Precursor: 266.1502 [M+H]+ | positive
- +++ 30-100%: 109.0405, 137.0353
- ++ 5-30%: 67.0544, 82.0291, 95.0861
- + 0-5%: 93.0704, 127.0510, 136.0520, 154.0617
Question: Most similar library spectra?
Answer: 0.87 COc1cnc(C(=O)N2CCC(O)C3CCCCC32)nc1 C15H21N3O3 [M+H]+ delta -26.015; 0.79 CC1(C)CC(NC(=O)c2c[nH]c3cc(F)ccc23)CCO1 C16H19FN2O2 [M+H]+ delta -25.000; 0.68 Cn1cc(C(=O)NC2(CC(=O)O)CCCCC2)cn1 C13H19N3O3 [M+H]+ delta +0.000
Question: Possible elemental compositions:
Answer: C13H19N3O3 (+1.1 ppm), C11H21F2N3S (+1.9 ppm), C8H20ClN7O (+4.3 ppm), C13H22ClF2N (+7.7 ppm), C13H19F4N (-9.2 ppm); 10 CHNOPSFCl formulas within 10 ppm
Question: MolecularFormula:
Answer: C13H19N3O3
Question: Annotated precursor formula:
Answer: C13H20N3O3+
Question: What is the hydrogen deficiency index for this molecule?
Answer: 6
Question: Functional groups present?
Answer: amide, alcohol, methoxy, pyrimidine
Question: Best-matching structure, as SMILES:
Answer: COc1cnc(C(=O)NCC2CCCCC2O)nc1
Question: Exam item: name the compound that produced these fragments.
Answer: N-{[(1S,2R)-2-hydroxycyclohexyl]methyl}-5-methoxypyrimidine-2-carboxamide
Question: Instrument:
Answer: Bruker timsTOF Pro 2
Question: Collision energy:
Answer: 40 eV
Question: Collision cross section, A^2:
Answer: 159.2
